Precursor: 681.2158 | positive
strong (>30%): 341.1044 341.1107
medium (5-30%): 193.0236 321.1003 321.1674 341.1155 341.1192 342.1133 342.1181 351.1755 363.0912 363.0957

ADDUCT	[2M+H]+
FORMULA	C16H15F3N2O3
PRECURSOR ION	C32H31F6N4O6+
FRAGMENTS	341.1107 C16H16F3N2O3+
SMILES	O=C(c1ncoc1C(F)(F)F)N1CCC(c2ccc(O)cc2)CC1
INSTRUMENT	Bruker timsTOF Pro 2
COLLISION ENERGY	40 eV
CCS	260.3
